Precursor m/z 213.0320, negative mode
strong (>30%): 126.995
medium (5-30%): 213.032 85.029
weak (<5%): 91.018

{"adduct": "[M-H]-", "formula": "C10H11ClO3", "class": "Benzene and substituted derivatives / Phenoxyacetic acid derivatives", "smiles": "CC(C)(Oc1ccc(Cl)cc1)C(=O)O", "name": "clofibric acid", "instrument": "Orbitrap ID-X", "collision_energy": "NCE 15/20/60 merged"}
